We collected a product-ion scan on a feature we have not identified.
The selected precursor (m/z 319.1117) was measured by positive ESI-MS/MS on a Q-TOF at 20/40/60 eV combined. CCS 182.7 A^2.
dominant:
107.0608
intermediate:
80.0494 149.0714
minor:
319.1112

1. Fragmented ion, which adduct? [M+H]+
2. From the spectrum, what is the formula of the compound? C16H18N2O3S
3. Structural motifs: amide; aniline nitrogen; sulfonamide; benzene ring
4. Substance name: N-[4-(2,4-dimethylbenzenesulfonamido)phenyl]acetamide
5. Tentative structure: O=C(C)Nc1ccc(NS(=O)(=O)c2ccc(C)cc2C)cc1
